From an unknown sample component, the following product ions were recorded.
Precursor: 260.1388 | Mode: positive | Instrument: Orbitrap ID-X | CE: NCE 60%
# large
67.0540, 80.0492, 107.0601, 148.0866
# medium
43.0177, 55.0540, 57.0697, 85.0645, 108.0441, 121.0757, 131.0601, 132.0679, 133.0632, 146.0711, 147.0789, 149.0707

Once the [M+H]+ adduct is accounted for, M = 260.1388 - 1.0073 = 259.1315 Da.
Only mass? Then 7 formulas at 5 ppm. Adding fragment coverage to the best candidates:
C9H18ClN7 +1.2 ppm, 45%
C14H17N3O2 -2.1 ppm, 100%
C7H14FN9O +3.8 ppm, 100%
C7H17N9S -4.8 ppm, 50%
Parsimony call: C14H17N3O2 (-2.1 ppm, RDBE 8) beats C7H14FN9O, which covers the fragments equally but needs more heteroatom kinds.
The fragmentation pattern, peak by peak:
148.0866 C8H10N3+, loss of C6H8O2
133.0632 C7H7N3+, loss of C7H11O2
131.0601 C8H7N2+, loss of C6H11NO2
80.0492 C5H6N+, loss of C9H12N2O2
67.0540 C5H7+, loss of C9H11N3O2
Fragmentation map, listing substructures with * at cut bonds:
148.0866 *Nc1ccc2c(C)[nH]nc2c1
133.0632 *Nc1ccc2c(*)[nH]nc2c1
131.0601 *c1ccc2c(C)[nH]nc2c1
Answer: C14H17N3O2, Cc1[nH]nc2cc(NC(=O)C3CCOCC3)ccc12
